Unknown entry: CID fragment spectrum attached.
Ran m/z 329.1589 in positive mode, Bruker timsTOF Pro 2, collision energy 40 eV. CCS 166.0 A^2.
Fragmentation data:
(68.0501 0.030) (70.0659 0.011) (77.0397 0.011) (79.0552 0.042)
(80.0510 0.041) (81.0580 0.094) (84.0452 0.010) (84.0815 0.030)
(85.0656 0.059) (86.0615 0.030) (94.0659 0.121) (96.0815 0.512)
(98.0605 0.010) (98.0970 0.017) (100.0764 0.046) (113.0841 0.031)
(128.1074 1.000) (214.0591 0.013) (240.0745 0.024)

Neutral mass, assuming [M+H]+: 329.1589 - 1.0073 = 328.1516 Da.
10 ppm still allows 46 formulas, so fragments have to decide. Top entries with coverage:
C15H19F3N4O +1.6 ppm, 100%
C13H16N10O +2.3 ppm, 100%
C11H21N8O2P -2.7 ppm, 100%
C9H21FN6O6 +2.9 ppm, 100%
C17H20N4O3 -5.8 ppm, 100%
Fragment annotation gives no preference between C15H19F3N4O and C13H16N10O; C15H19F3N4O is the formula (+1.6 ppm, RDBE 7).
MS2 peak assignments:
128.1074 C7H14NO+, loss of C8H6F3N3
100.0764 C5H10NO+, loss of C10H10F3N3
96.0815 C6H10N+, loss of C9H10F3N3O
86.0615 C4H8NO+, loss of C11H12F3N3
85.0656 C5H9O+, loss of C10H11F3N4
84.0815 C5H10N+, loss of C10H10F3N3O
Which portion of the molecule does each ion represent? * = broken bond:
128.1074 *CC1CC(OC)CN1C
96.0815 *CC1CC(*)CN1C
86.0615 *C(CN(*)C)OC
84.0815 *C1CC(*)N(C)C1
Match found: C15H19F3N4O / N#Cc1ccc(C(F)(F)F)nc1N(C)CC1CC(OC)CN1C
